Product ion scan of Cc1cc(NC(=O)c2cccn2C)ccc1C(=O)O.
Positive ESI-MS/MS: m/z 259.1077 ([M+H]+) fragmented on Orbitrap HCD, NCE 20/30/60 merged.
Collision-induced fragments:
MZ,Relative intensity
53.0383,0.174
67.0413,0.081
79.0538,0.026
80.0491,0.194
82.0648,1.000
96.0440,0.024
108.0441,0.829
134.0599,0.045
178.0499,0.020
259.1075,0.248
